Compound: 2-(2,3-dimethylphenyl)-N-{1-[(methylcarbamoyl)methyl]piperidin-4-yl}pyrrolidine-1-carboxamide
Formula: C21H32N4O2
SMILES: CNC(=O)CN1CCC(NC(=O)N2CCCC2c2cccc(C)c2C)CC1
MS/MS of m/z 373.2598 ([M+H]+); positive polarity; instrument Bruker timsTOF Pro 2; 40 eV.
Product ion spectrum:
202.123[4] C13H16NO+, 198.124[35] C9H16N3O2+, 176.144[8] C12H18N+, 159.117[37] C12H15+, 155.118[6] C8H15N2O+, 144.094[5] C11H12+, 139.087[82] C7H11N2O+, 133.065[100], 131.086[3] C10H11+, 105.070[9] C8H9+, 101.071[3] C4H9N2O+, 96.081[10] C6H10N+
